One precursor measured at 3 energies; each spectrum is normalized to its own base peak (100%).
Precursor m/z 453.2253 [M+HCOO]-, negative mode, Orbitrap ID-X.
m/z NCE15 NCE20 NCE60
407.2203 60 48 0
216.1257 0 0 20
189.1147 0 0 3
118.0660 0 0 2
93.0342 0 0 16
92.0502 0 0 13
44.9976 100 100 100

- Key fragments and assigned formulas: 407.2203 C22H27N6O2-, 216.1257 C11H14N5-, 93.0342 C6H5O-, 92.0502 C6H6N-
- Formula: C22H28N6O2
- Resolved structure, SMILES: c1(C)nnc2nc(N3CCN(C(=O)C(C)Oc4ccccc4)CC3)cc(CCC)n12
- What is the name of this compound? 1-(4-{3-METHYL-5-PROPYL-[1,2,4]TRIAZOLO[4,3-A]PYRIMIDIN-7-YL}PIPERAZIN-1-YL)-2-PHENOXYPROPAN-1-ONE
